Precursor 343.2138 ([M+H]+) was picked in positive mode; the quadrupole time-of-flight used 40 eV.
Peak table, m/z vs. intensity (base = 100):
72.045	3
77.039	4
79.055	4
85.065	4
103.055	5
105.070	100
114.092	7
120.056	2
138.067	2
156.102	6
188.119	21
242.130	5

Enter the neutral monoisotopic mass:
342.2056
Assign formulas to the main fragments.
242.130 C14H16N3O+; 188.119 C11H14N3+; 156.102 C8H14NO2+; 114.092 C6H12NO+; 105.070 C8H9+
The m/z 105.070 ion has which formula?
C8H9+
Which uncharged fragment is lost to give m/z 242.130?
C5H11NO
Diagnostic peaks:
77.039 = phenyl
What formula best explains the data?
C19H26N4O2
Identify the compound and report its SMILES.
CC(C)(C)C(=O)NCCC(=O)Nc1ccnn1CCc1ccccc1
